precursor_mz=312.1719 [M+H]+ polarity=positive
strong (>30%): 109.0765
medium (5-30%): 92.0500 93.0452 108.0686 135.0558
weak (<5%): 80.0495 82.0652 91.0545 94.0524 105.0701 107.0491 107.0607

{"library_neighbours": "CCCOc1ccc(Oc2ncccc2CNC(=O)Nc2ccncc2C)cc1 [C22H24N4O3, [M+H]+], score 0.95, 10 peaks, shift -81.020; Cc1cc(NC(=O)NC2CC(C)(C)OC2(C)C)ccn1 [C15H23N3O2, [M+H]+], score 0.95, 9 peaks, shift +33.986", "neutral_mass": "311.1634", "candidate_formulas": "C15H22FN3O3 (+0.3 ppm), C12H27Cl2N5 (+0.9 ppm), C9H23FN7O2P (+3.6 ppm), C18H21N3O2 (+4.0 ppm); 25 CHNOPSFCl formulas within 10 ppm", "formula": "C18H21N3O2", "fragments": "135.0558 C7H7N2O+, 109.0765 C6H9N2+, 108.0686 C6H8N2+, 93.0452 C5H5N2+, 92.0500 C6H6N+", "smiles": "c1(NC(=O)NCc2ccccc2OC2CCC2)ccncc1C", "name": "1-[(2-cyclobutoxyphenyl)methyl]-3-(3-methylpyridin-4-yl)urea", "instrument": "Bruker timsTOF Pro 2", "collision_energy": "60 eV", "ccs": "180.8"}
